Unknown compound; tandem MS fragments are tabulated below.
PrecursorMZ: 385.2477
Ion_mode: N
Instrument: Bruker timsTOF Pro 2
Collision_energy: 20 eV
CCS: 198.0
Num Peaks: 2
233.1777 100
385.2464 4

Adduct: [M-H]-
Fragments: 233.1777 C13H21N4-
Formula: C19H30N8O
Groups: urea, piperidine
Smiles: CC(NC(=O)N1CCCC(c2n[nH]c(C3CCCCC3)n2)C1)c1nncn1C
